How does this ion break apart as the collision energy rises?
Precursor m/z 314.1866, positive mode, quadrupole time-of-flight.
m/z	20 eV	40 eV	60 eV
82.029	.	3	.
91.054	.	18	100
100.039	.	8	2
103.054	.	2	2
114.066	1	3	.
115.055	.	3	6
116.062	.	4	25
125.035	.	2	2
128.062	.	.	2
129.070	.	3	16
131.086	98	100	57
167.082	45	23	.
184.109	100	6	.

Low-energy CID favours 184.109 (C8H14N3O2+), whereas high-energy CID favours 91.054 (C7H7+).
1. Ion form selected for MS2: [M+H]+
2. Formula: C18H23N3O2
3. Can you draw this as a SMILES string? CC(C)c1nnc(CCC(=O)NC2CCCc3ccccc32)o1
